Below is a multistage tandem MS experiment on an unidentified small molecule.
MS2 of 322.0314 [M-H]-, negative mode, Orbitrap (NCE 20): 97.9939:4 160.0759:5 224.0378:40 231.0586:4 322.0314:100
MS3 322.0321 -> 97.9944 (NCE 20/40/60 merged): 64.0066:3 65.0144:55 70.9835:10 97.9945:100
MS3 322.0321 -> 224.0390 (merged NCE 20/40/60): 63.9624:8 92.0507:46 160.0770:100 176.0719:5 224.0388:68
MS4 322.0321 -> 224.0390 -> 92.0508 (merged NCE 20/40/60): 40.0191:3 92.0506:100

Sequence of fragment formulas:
C13H12N3O3S2- -(C10H10NO3S)-> C3H2N2S-
C13H12N3O3S2- -(C3H2N2S)-> C10H10NO3S- -(C4H4O3S)-> C6H6N-
{"formula": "C13H13N3O3S2", "smiles": "O=C(Nc1ccc(S(=O)(=O)Nc2nccs2)cc1)C1CC1"}
